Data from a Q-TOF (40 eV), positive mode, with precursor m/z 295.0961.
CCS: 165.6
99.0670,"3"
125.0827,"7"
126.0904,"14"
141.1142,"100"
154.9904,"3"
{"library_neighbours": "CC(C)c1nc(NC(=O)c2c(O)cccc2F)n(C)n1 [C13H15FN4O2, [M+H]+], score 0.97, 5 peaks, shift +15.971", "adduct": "[M+H]+", "candidate_formulas": "C13H15ClN4O2 (+1.6 ppm), C10H19Cl2F3N2 (+3.7 ppm), C12H23O2PS2 (+3.8 ppm), C12H20Cl2N2O2 (-4.6 ppm), C9H19N4O3PS (-9.3 ppm); 49 CHNOPSFCl formulas within 10 ppm", "formula": "C13H15ClN4O2", "precursor_ion": "C13H16ClN4O2+", "fragments": "141.1142 C6H13N4+; 125.0827 C5H9N4+", "smiles": "CC(C)c1nc(NC(=O)c2c(O)cccc2Cl)n(C)n1"}
